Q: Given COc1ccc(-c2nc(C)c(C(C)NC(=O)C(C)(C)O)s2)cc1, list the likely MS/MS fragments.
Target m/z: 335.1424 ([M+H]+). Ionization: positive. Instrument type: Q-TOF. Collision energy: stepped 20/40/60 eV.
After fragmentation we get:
335.1432 : 100.0
232.0796 : 43.9
206.0638 : 29.9
163.0455 : 18.9
191.0406 : 12.6
151.0216 : 12.3
259.0907 : 8.4
289.1373 : 7.0
317.1321 : 6.7
134.0604 : 6.4
